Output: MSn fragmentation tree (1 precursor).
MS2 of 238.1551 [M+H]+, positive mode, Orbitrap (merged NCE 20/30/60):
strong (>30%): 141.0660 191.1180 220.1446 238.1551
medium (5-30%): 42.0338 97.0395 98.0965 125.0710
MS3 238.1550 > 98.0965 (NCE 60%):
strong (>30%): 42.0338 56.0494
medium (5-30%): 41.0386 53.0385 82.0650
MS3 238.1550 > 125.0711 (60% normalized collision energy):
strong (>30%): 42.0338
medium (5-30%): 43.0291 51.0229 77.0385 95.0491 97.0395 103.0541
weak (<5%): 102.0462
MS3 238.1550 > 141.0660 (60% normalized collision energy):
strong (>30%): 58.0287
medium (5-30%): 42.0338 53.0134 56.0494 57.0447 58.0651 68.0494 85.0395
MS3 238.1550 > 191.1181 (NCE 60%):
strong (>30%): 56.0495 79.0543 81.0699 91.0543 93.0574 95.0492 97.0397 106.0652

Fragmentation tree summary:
C12H20N3O2+ -(C6H8N2O2)-> C6H12N+
C12H20N3O2+ -(C6H11NO)-> C6H9N2O+
C12H20N3O2+ -(C6H11N)-> C6H9N2O2+
C12H20N3O2+ -(CH5NO)-> C11H15N2O+
1. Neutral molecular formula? C12H19N3O2
2. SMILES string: CCn1cc2c(n1)C(O)CC1(CCNCC1)O2
